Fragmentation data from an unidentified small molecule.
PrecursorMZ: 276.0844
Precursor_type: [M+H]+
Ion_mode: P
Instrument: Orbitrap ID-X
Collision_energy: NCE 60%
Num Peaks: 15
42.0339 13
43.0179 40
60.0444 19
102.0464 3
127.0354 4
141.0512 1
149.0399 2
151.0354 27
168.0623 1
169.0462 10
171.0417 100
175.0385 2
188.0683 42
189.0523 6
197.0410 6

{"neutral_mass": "275.0769", "precursor_ion": "C12H13F3NO3+", "fragments": "189.0523 C9H8F3O+, 188.0683 C9H9F3N+, 171.0417 C9H6F3+, 169.0462 C9H7F2O+, 151.0354 C9H5F2+, 60.0444 C2H6NO+, 43.0179 C2H3O+, 42.0339 C2H4N+", "formula": "C12H12F3NO3", "rdbe": "6", "groups": "carboxylic acid; amide; benzene ring; trifluoromethyl", "smiles": "C(C)(=O)NC(C)(C(=O)O)c1cccc(C(F)(F)F)c1"}
